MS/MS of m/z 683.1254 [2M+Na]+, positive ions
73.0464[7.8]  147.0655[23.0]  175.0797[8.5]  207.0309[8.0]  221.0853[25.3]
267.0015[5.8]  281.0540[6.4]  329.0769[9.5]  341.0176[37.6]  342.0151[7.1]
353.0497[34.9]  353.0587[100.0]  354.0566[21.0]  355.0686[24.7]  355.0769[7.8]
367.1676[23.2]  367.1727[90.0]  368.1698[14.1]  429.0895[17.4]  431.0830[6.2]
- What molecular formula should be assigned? C16H14N2O4S
- What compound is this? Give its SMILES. O=C(NCc1ccco1)c1ccc(C(=O)NCc2ccco2)s1
- MS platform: Bruker timsTOF Pro 2
- Energy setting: 40 eV
- Collision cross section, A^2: 240.7
